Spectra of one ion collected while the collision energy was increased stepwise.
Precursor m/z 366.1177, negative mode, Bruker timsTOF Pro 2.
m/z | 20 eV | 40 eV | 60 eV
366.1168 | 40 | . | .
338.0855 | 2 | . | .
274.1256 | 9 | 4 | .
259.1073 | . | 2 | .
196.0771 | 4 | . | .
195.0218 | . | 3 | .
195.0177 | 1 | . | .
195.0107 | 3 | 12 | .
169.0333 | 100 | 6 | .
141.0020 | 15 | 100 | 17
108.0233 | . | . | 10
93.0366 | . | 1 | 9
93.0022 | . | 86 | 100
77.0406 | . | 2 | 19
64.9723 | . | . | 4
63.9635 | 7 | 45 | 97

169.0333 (C8H9O2S-) dominates at low energy and 93.0022 (C2H5O2S-) at high energy.
- Ionized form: [M-H]-
- Fragmentation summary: 195.0107 C9H7O3S-, 169.0333 C8H9O2S-, 141.0020 C6H5O2S-, 93.0022 C2H5O2S-, 77.0406 C6H5-, 63.9635 O2S-
- Formula: C21H21NO3S
- Deduced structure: CCS(=O)(=O)c1ccccc1C(=O)NC(C)c1ccc2ccccc2c1
